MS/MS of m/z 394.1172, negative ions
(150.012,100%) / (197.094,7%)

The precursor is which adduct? [M+HCOO]-
Which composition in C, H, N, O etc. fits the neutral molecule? C17H20ClN3O3
Give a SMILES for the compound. NC(=O)C1(O)CCCN(C(=O)CCn2ccc3cc(Cl)ccc32)C1
Which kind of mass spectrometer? Bruker timsTOF Pro 2
CE: 20/40/60 eV combined
Collision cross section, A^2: 191.2
